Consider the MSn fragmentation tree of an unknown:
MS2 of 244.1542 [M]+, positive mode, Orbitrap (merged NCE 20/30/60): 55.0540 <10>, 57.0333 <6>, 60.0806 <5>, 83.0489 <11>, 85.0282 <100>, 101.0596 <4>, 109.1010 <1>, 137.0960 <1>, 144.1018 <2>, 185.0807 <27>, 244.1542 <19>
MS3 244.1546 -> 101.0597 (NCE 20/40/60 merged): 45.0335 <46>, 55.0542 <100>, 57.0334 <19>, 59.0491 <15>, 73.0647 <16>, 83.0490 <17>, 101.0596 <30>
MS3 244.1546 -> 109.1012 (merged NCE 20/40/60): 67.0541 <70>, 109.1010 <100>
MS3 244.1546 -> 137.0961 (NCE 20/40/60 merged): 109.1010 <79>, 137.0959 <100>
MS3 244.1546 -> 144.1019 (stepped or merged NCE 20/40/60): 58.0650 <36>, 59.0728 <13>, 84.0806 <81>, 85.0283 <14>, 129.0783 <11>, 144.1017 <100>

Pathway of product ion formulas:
C12H22NO4+ -(C7H13NO2)-> C5H9O2+
C12H22NO4+ -(C5H8O2)-> C7H14NO2+
Question: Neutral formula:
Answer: C12H22NO4+
Question: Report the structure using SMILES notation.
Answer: CC=C(C)C(=O)OC(CC(=O)O)C[N+](C)(C)C
Question: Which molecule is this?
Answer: Tigloyl-L-carnitine (chloride)
